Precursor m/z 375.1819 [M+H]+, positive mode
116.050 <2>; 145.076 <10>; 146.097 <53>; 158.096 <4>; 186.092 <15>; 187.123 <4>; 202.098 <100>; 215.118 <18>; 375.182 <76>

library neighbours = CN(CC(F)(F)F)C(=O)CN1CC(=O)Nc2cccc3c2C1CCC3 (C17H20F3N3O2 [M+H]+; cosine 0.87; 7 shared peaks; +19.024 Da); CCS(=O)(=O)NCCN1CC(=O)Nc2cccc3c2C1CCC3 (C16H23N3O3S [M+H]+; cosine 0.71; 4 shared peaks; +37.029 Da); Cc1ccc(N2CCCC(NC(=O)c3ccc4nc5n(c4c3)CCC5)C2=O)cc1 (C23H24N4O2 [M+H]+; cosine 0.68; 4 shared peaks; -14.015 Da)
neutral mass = 374.1743
candidate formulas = C19H31FO2S2 (-0.9 ppm), C22H22N4O2 (+0.9 ppm), C19H23FN4O3 (-2.1 ppm), C20H27N2O3P (-3.5 ppm), C19H26N4O2S (-8.1 ppm); 81 CHNOPSFCl formulas within 10 ppm
formula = C22H22N4O2
fragments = 215.118 C13H15N2O+; 202.098 C11H12N3O+; 186.092 C12H12NO+; 146.097 C10H12N+; 145.076 C9H9N2+
name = N-[(3-cyanophenyl)methyl]-2-{12-oxo-10,13-diazatricyclo[7.4.1.0,5,14]tetradeca-1,3,5(14)-trien-10-yl}acetamide
smiles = N#Cc1cccc(CNC(=O)CN2CC(=O)Nc3cccc4c3C2CCC4)c1
instrument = Bruker timsTOF Pro 2
collision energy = 20 eV
ccs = 194.7
